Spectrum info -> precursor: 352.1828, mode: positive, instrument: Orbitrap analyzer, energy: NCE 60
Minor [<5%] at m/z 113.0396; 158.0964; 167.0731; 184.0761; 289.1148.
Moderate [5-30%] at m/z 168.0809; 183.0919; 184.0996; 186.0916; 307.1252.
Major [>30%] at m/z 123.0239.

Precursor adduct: [M+H]+
Candidate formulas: C8H21F4N9O2 (+0.3 ppm), C19H27FNO2P (-2.3 ppm), C21H22FN3O (+2.4 ppm), C13H23F6N3O (+2.8 ppm); 22 CHNOPSFCl formulas within 5 ppm
Assigned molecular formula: C21H22FN3O
Calculated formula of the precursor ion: C21H23FN3O+
Output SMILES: CN(C)C1CCc2[nH]c3ccc(NC(=O)c4ccc(F)cc4)cc3c2C1
